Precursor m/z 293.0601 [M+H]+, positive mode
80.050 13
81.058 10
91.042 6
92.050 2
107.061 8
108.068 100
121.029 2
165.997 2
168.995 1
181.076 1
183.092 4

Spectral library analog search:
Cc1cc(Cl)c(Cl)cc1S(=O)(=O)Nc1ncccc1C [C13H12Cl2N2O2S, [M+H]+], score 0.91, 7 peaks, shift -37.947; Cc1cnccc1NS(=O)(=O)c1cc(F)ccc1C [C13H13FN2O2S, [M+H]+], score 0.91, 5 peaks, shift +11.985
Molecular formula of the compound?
C13H12N2O4S
What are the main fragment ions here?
108.068 C6H8N2+, 107.061 C6H7N2+, 80.050 C5H6N+
Proposed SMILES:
Cc1cccnc1NS(=O)(=O)c1cccc(C(=O)O)c1
MS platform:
Bruker timsTOF Pro 2
Which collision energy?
40 eV
Collision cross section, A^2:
161.9
